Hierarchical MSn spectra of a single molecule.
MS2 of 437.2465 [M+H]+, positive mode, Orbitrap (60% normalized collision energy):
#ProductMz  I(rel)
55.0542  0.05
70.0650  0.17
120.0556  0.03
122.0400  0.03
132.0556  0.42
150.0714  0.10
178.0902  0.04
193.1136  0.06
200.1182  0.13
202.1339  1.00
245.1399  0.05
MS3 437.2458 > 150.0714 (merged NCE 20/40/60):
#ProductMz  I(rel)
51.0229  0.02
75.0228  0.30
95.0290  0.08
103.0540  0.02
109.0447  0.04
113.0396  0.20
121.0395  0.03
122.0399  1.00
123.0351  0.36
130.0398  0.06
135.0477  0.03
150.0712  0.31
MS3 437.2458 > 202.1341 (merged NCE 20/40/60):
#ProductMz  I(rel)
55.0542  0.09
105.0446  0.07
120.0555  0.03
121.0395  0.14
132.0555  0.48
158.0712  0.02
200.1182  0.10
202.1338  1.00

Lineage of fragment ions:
C24H30FN6O+ -(C15H21N5O)-> C9H9FN+
- Proposed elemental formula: C24H29FN6O
- Report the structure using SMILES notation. CC1CCN(c2ccc(-c3noc(CN4CCN(c5ccccc5F)CC4)n3)cn2)CC1
